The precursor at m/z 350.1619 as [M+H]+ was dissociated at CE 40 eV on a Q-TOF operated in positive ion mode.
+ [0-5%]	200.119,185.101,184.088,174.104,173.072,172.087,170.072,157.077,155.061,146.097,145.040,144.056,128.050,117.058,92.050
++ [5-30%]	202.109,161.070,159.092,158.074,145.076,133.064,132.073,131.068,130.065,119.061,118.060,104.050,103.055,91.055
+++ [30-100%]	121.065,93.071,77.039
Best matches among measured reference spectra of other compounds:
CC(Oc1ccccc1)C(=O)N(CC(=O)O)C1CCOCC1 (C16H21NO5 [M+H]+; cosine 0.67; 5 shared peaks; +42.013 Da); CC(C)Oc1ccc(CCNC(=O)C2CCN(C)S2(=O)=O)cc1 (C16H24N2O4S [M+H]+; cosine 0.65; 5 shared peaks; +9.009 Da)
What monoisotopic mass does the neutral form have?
349.1539
Identify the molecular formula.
C19H19N5O2
Structure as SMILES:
CC(Oc1ccccc1)C(=O)Nc1ccccc1-c1nnnn1C1CC1
